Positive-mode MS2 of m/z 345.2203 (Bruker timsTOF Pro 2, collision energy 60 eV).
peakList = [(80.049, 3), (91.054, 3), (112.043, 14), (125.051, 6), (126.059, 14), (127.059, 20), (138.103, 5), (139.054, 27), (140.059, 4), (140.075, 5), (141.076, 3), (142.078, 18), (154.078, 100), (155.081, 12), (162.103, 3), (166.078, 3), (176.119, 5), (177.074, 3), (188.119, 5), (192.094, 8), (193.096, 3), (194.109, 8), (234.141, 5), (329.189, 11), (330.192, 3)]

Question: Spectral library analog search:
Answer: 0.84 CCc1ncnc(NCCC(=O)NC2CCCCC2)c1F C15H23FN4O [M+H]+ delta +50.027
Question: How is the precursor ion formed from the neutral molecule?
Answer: [M+H]+
Question: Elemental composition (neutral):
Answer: C18H25FN6
Question: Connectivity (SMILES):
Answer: CCc1ncnc(N2CC(c3nc(C(C)C)n[nH]3)C(C3CC3)C2)c1F
